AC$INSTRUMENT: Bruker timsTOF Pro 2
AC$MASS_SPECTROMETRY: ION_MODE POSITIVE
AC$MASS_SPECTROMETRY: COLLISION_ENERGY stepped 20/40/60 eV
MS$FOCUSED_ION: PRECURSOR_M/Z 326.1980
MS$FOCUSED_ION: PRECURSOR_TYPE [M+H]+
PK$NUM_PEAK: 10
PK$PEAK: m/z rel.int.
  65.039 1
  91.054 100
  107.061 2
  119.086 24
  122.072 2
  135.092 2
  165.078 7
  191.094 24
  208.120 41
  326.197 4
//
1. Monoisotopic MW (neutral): 325.1903
2. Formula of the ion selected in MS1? C18H24N5O+
3. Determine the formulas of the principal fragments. 208.120 C9H14N5O+; 191.094 C9H11N4O+; 91.054 C7H7+
4. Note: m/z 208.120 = C9H14N5O+
5. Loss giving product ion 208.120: C9H10
6. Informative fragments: 91.054 = benzyl/tropylium
7. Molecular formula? C18H23N5O
8. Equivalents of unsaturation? 10
9. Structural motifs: amide; tertiary amine; benzene ring; piperazine
10. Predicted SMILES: CCC(c1ccccc1)N1CCN(c2ccc(C(N)=O)nn2)CC1
11. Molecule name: 6-[4-(1-phenylpropyl)piperazin-1-yl]pyridazine-3-carboxamide
